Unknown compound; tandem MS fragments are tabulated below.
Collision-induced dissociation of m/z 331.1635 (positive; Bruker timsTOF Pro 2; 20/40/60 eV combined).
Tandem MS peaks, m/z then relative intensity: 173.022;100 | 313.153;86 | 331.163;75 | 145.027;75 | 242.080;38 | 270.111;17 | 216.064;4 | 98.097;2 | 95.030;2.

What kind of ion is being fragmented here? [M+H]+
What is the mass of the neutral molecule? 330.1555
What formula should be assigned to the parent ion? C16H22F3N2O2+
Dominant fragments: 313.153 C16H20F3N2O+, 270.111 C14H15F3NO+, 242.080 C12H11F3NO+, 216.064 C10H9F3NO+, 173.022 C8H4F3O+, 145.027 C7H4F3+
Which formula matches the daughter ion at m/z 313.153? C16H20F3N2O+
Can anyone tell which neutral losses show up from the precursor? H2O (water) to 313.153
Formula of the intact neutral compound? C16H21F3N2O2
Compute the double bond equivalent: 6
What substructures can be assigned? amide; alcohol; tertiary amine; benzene ring; piperazine; trifluoromethyl
Give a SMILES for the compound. CC(C)(O)CN1CCN(C(=O)c2ccc(C(F)(F)F)cc2)CC1
